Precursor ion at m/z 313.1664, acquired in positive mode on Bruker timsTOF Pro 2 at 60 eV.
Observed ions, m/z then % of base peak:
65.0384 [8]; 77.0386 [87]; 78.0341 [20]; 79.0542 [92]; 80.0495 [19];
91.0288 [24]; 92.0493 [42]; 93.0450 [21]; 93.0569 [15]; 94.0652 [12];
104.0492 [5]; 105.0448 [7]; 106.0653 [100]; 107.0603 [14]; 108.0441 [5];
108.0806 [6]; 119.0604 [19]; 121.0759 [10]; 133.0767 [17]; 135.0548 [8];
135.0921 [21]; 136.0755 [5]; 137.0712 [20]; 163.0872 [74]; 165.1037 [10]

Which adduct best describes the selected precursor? [M+H]+. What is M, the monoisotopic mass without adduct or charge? 312.1586. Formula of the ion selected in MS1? C17H21N4O2+. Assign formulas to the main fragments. 163.0872 C9H11N2O+, 106.0653 C7H8N+, 92.0493 C6H6N+, 91.0288 C5H3N2+, 77.0386 C6H5+. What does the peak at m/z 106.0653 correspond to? C7H8N+. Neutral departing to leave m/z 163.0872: C8H10N2O. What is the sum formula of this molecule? C17H20N4O2. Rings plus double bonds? 10. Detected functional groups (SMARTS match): amide; aniline nitrogen; pyridine; morpholine. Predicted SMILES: Cc1cccc(CNC(=O)c2cc(N3CCOCC3)ccn2)n1.
